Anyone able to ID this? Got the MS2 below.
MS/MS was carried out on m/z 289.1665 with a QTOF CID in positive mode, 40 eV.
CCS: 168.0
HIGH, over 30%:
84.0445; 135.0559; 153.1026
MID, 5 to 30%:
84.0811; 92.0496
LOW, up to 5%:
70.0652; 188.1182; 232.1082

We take [M+H]+, so the intact neutral weighs 289.1665 - 1.0073 = 288.1592 Da.
Neutral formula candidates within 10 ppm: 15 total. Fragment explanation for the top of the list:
C8H20N10S -0.3 ppm, 99%
C15H20N4O2 +2.1 ppm, 100%
C10H21ClN8 +5.0 ppm, 99%
C8H17FN10O +7.4 ppm, 100%
Tie-break: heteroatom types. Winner C15H20N4O2 (+2.1 ppm, RDBE 8); runner-up C8H17FN10O needs more element kinds.
The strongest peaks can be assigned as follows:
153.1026 C8H13N2O+, loss of C7H8N2O
135.0559 C7H7N2O+, loss of C8H14N2O
92.0496 C6H6N+, loss of C9H15N3O2
84.0811 C5H10N+, loss of C10H11N3O2
84.0445 C4H6NO+, loss of C11H15N3O
70.0652 C4H8N+, loss of C11H13N3O2; pyrrolinium (proline/pyrrolidine immonium)
All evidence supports C15H20N4O2 with the connectivity Cc1cccc(NC(=O)C2CCCN2C(=O)N2CCC2)n1.
